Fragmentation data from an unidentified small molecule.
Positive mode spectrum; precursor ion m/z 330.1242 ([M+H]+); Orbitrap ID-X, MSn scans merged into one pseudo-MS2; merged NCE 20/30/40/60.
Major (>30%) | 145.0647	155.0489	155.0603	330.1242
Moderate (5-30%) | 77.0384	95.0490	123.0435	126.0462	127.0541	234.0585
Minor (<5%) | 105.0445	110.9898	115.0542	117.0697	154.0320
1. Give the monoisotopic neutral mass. 329.1164
2. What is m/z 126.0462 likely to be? C10H6+
3. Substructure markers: 77.0384 = phenyl
4. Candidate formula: C20H15N3O2
5. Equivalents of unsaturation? 15
6. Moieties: amide, benzene ring
7. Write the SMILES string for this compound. O=C(NCc1n[nH]c(=O)c2ccccc12)c1ccc2ccccc2c1
